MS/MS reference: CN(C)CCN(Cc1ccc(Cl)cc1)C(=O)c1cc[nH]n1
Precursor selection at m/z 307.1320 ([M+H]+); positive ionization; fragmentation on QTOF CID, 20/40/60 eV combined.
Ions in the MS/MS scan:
89.040: 6 C7H5+; 99.001: 4; 125.016: 100 C7H6Cl+; 262.075: 89 C13H13ClN3O+; 307.133: 7 C15H20ClN4O+
